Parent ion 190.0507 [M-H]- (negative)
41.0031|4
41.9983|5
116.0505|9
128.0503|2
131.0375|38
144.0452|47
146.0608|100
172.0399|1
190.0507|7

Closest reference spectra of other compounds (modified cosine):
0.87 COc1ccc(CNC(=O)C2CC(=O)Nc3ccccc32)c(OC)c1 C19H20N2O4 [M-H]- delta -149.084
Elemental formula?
C10H9NO3
Which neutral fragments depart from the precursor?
CO2 (carbon dioxide) to 146.0608; CH2O2 (formic acid (or H2O + CO)) to 144.0452
Which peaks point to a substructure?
41.9983 = cyanate
Name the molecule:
Oxindole-3-acetic acid
Output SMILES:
C1(=O)Nc2ccccc2C1CC(=O)O
MS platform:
Orbitrap ID-X, MSn scans merged into one pseudo-MS2
Energy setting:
merged NCE 20/30/40/60
